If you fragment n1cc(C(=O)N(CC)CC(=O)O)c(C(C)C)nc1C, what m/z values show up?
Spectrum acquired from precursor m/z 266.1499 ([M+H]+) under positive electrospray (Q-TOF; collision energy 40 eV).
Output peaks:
67.0549 -> I=21, 77.0396 -> I=7, 79.0551 -> I=11, 80.0504 -> I=8 (C5H6N+), 81.0579 -> I=11, 81.0706 -> I=7, 94.0658 -> I=100, 96.0815 -> I=32, 102.0555 -> I=7 (C4H8NO2+), 121.0768 -> I=10 (C7H9N2+), 122.0607 -> I=54, 124.0761 -> I=13, 135.0926 -> I=9 (C8H11N2+), 137.1081 -> I=7 (C8H13N2+), 163.0871 -> I=32 (C9H11N2O+), 165.1028 -> I=13 (C9H13N2O+)
CCS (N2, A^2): 164.1
